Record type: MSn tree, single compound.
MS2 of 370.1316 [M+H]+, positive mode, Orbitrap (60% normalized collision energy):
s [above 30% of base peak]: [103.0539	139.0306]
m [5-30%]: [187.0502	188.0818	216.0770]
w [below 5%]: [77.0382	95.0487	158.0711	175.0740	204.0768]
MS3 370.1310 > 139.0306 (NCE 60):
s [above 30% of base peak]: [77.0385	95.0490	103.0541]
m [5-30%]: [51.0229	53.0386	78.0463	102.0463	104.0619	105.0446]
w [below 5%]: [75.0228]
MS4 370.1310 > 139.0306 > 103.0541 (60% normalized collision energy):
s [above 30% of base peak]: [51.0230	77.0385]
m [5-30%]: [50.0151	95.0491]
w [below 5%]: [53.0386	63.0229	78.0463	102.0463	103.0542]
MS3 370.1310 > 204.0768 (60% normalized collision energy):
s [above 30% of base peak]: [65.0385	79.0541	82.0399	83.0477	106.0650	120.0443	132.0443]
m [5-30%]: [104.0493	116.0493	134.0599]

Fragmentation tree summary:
C20H21ClN3O2+ -(C12H13N3O2)-> C8H8Cl+ -(ClH)-> C8H7+
C20H21ClN3O2+ -(C10H11Cl)-> C10H10N3O2+
1. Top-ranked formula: C20H20ClN3O2
2. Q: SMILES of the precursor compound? O(CC)c1ccccc1-n1ccnc(NCCc2ccc(Cl)cc2)c1=O
